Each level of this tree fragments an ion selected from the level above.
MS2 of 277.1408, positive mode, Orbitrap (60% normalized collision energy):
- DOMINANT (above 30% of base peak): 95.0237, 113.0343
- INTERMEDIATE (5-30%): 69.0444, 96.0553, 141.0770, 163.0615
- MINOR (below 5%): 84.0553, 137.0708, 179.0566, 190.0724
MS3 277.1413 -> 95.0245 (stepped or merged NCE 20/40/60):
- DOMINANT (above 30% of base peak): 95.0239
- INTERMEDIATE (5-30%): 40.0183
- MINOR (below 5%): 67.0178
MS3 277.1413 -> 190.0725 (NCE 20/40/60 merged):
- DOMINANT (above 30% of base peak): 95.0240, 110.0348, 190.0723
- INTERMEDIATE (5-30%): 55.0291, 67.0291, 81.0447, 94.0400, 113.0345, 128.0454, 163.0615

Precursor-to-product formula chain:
C12H17N6O2+ -(C8H14N4O)-> C4H3N2O+
C12H17N6O2+ -(C4H9NO)-> C8H8N5O+
Precursor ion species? [M+H]+. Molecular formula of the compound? C12H16N6O2. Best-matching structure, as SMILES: CC(C)n1nccc1C(=O)Nc1cnn(CC(N)=O)c1.
